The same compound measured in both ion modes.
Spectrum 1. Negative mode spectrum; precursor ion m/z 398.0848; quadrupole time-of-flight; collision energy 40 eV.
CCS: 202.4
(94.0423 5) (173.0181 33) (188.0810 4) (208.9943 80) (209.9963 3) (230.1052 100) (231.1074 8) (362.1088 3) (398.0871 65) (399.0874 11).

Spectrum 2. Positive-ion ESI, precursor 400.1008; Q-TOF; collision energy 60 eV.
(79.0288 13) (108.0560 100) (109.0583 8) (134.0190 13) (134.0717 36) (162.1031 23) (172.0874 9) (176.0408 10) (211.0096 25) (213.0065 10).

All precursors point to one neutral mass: 399.0921 from 398.0848 as [M-H]-; 399.0935 from 400.1008 as [M+H]+.
Formula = C19H18ClN5OS
Fragments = from the [M-H]- precursor, 362.1088 C19H16N5OS-; 208.9943 C9H6ClN2S-; 188.0810 C10H10N3O-; 173.0181 C9H5N2S-
Smiles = O=C(Nc1nc(-c2ccccc2Cl)cs1)C1CCN(c2cnccn2)CC1
